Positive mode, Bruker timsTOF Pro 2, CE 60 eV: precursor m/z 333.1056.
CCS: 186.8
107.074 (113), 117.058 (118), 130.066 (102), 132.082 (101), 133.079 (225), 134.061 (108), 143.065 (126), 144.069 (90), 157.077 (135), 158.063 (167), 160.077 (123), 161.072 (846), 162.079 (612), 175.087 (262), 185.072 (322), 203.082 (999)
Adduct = [M+H]+
Candidate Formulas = C17H14F2N2O3 (+3.2 ppm), C11H23Cl2FN4S (-6.4 ppm), C13H23Cl2FO4 (+7.8 ppm); 80 CHNOPSFCl formulas within 10 ppm
Formula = C17H14F2N2O3
Fragments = 162.079 C9H10N2O+, 117.058 C8H7N+
Smiles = O=C(COc1cc(F)ccc1F)Nc1ccc2c(c1)CCC(=O)N2
